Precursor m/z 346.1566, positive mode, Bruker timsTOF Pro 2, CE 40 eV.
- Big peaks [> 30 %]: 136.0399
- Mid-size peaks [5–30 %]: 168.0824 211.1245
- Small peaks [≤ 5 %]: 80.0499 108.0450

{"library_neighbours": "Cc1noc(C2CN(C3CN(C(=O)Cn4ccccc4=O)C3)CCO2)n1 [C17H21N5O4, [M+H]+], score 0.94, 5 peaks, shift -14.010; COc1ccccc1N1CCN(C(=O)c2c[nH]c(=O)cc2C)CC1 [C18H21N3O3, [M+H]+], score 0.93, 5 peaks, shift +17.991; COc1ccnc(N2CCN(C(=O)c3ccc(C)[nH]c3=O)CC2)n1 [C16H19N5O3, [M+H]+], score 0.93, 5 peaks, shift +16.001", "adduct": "[M+H]+", "neutral_mass": "345.1489", "formula": "C18H20FN3O3", "smiles": "COc1cc(F)ccc1N1CCN(C(=O)c2c[nH]c(=O)cc2C)CC1", "name": "5-[4-(4-fluoro-2-methoxyphenyl)piperazine-1-carbonyl]-4-methyl-1,2-dihydropyridin-2-one"}
